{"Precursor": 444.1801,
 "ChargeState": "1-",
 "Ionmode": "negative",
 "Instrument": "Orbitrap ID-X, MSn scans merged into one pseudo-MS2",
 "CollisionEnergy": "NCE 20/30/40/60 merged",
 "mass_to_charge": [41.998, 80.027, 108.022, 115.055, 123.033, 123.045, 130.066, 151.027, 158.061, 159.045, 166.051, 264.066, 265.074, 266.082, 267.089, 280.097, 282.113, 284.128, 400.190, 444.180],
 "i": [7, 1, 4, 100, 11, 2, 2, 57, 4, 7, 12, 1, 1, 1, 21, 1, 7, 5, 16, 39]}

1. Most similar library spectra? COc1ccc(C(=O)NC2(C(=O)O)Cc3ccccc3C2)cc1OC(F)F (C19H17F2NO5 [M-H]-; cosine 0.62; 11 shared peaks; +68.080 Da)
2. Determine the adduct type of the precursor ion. [M-H]-
3. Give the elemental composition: C27H27NO5
4. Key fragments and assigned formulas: 400.190 C26H26NO3-, 267.089 C16H13NO3-, 166.051 C8H8NO3-, 115.055 C9H7-, 41.998 CNO-
5. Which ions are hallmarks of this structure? 41.998 = cyanate
6. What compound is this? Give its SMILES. COc1ccc(C(=O)NC2(C(=O)O)Cc3ccccc3C2)cc1OCCc1cccc(C)c1
